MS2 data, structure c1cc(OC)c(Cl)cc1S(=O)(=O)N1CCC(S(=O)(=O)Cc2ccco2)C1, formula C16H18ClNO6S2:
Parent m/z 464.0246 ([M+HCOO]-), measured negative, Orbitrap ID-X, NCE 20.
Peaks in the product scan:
337.9927, 100
44.9979, 30
418.0188, 16
274.0309, 11
144.9962, 3
